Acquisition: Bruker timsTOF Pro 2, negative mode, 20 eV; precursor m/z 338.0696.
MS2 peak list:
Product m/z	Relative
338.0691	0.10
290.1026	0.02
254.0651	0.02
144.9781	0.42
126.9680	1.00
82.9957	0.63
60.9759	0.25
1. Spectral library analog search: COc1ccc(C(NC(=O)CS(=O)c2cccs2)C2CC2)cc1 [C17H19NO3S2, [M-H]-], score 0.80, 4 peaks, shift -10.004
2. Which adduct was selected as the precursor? [M-H]-
3. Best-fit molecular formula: C16H18FNO2S2
4. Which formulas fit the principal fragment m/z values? 144.9781 C5H5OS2-; 126.9680 C5H3S2-; 82.9957 C4H3S-
5. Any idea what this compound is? N-[1-(4-fluorophenyl)-2-methylpropyl]-2-(thiophene-2-sulfinyl)acetamide
6. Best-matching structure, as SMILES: CC(C)C(NC(=O)CS(=O)c1cccs1)c1ccc(F)cc1
